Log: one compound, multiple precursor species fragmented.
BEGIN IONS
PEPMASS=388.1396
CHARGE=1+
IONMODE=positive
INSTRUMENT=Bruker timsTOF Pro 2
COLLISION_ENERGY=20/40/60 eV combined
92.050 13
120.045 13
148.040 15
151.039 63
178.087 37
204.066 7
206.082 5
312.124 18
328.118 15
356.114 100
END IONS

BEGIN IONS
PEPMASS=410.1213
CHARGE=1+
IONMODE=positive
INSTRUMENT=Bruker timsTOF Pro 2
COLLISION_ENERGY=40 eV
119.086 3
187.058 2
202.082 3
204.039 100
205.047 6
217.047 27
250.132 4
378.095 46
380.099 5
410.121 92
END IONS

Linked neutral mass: 387.1323 from 388.1396 as [M+H]+; 387.1321 from 410.1213 as [M+Na]+
FORMULA: C20H21NO7
FRAGMENTS: from the [M+Na]+ precursor, 378.095 C19H17NNaO6+; 217.047 C10H10NaO4+; 205.047 C9H10NaO4+; 204.039 C9H9NaO4+
SMILES: COC(=O)c1ccc(OC)cc1OCC(=O)Nc1ccc2c(c1)OCCCO2
